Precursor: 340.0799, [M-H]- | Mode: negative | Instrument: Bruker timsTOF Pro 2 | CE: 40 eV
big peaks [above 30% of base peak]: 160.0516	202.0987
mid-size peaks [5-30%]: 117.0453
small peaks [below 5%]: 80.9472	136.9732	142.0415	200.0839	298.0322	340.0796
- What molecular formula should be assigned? C14H19N3O3S2
- Which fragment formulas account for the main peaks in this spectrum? 117.0453 C7H5N2-
- Groups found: sulfonamide, thioether, benzene ring, pyrimidine
- In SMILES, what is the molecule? CC(C)n1c(SCCCS(N)(=O)=O)nc2ccccc2c1=O
